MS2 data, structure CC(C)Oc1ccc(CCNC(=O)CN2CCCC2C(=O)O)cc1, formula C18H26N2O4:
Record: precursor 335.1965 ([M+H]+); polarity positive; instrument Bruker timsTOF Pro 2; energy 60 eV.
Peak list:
strong (>30%): 100.0760 [C5H10NO+] 82.0654 [C5H8N+] 70.0654 [C4H8N+]
medium (5-30%): 128.0712 [C6H10NO2+] 121.0653 [C8H9O+] 103.0543 [C8H7+] 91.0546 [C7H7+] 77.0391 [C6H5+]
weak (<5%): 107.0495 [C7H7O+] 93.0700 [C7H9+] 84.0808 [C5H10N+] 80.0496 [C5H6N+]
Collision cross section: 176.4
